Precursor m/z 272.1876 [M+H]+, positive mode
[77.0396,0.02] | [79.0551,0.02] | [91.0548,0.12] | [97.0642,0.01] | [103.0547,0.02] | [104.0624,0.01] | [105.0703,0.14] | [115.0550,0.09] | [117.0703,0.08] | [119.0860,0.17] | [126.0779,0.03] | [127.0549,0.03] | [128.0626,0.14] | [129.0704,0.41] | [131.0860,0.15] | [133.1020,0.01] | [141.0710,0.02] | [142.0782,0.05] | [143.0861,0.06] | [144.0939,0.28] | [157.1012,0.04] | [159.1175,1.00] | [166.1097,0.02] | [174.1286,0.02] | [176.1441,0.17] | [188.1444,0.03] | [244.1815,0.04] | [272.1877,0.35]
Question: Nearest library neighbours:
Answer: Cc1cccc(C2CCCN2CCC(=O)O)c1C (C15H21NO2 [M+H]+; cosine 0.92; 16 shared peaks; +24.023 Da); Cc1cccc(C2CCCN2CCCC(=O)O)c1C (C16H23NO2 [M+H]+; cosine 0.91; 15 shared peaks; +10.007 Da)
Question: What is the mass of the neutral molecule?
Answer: 271.1797
Question: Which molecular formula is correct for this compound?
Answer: C15H21N5
Question: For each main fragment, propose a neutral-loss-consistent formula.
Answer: 176.1441 C12H18N+; 159.1175 C12H15+; 144.0939 C11H12+; 129.0704 C10H9+; 119.0860 C9H11+
Question: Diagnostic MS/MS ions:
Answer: 91.0548 = benzyl/tropylium
Question: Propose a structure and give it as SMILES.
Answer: Cc1cccc(C2CCCN2Cc2nnn(C)n2)c1C
Question: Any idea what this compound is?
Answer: 5-{[2-(2,3-dimethylphenyl)pyrrolidin-1-yl]methyl}-2-methyl-2H-1,2,3,4-tetrazole
Question: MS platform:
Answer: Bruker timsTOF Pro 2
Question: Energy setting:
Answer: 20/40/60 eV combined
Question: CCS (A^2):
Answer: 165.4
